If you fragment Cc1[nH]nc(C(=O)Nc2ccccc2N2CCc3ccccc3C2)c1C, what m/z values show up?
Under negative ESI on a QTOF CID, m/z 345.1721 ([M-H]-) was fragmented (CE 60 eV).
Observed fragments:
m/z 95.062 -- 31 / 117.046 -- 32 / 130.054 -- 3 / 132.033 -- 29 / 133.040 -- 35 / 142.041 -- 9 / 143.061 -- 12 / 171.056 -- 3 / 181.078 -- 18 / 183.094 -- 7 / 185.073 -- 5 / 211.099 -- 100 / 212.083 -- 21 / 212.093 -- 7 / 227.093 -- 27
